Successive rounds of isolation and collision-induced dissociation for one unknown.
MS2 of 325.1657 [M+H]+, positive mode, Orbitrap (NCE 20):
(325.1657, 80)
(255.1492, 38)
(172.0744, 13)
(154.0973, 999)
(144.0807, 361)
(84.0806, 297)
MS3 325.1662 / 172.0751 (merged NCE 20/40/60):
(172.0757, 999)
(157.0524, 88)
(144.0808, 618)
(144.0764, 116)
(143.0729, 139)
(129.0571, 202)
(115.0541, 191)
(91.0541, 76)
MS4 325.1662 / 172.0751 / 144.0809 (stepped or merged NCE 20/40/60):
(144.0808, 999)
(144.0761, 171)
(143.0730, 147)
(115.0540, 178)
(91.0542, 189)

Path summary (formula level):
C18H21N4O2+, minus C7H11N3O gives C11H10NO+, minus CO gives C10H10N+
What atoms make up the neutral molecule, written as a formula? C18H20N4O2
Proposed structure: C1CCCC(c2ncon2)N1C(=O)Cc1c[nH]c2c(C)cccc12
